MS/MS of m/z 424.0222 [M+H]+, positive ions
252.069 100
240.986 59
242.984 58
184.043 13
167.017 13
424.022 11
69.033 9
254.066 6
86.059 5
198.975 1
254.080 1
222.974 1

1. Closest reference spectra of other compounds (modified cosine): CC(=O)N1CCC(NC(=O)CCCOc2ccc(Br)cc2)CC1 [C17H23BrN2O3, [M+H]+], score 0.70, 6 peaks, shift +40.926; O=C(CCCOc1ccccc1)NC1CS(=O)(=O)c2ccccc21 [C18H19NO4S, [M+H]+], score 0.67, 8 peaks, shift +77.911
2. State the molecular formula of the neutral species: C18H18BrNO4S
3. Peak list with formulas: 252.069 C12H14NO3S+; 240.986 C10H10BrO2+; 184.043 C8H10NO2S+
4. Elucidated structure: O=C(CCCOc1ccccc1Br)NC1CS(=O)(=O)c2ccccc21
5. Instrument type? Bruker timsTOF Pro 2
6. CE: 20 eV
7. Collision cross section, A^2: 189.6
